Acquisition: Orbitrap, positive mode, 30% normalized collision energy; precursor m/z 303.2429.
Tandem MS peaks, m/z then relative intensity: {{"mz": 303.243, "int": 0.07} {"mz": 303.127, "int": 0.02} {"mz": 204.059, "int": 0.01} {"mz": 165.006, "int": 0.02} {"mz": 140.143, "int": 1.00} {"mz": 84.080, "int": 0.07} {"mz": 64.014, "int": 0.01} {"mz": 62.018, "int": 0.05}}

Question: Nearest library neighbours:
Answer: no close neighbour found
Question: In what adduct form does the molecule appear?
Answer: [M+H]+
Question: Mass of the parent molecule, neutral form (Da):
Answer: 302.2358
Question: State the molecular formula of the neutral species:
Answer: C19H30N2O
Question: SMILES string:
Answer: Cc1cc(C)c(NC(=O)C2CCCN2CCC(C)C)c(C)c1
Question: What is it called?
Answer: 1-isopentyl-N-mesityl-2-pyrrolidinecarboxamide
